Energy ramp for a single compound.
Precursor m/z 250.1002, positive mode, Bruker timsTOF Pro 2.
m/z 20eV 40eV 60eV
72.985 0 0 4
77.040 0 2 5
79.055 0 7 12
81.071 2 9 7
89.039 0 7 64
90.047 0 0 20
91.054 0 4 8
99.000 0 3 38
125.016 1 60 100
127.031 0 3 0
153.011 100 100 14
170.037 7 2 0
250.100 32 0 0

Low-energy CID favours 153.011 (C8H6ClO+), whereas high-energy CID favours 125.016 (C7H6Cl+).
Adduct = [M+H-H2O]+
Fragments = 153.011 C8H6ClO+, 125.016 C7H6Cl+, 89.039 C7H5+, 79.055 C6H7+
Formula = C14H18ClNO2
Smiles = Cc1cccc(C(=O)NCC2(O)CCCC2)c1Cl
